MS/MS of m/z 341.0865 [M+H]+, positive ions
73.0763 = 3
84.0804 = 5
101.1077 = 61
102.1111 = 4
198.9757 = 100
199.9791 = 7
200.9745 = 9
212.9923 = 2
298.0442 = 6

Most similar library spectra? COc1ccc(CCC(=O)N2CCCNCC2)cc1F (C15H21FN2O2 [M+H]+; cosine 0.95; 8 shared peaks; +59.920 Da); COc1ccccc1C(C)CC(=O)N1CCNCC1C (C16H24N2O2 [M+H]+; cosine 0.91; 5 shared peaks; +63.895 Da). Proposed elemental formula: C15H21BrN2O2. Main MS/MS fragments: 298.0442 C13H17BrNO2+; 198.9757 C8H8BrO+; 101.1077 C5H13N2+; 84.0804 C5H10N+. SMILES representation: COc1ccc(CCC(=O)N2CCCNCC2)cc1Br. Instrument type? Bruker timsTOF Pro 2. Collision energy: 40 eV. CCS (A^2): 162.6.
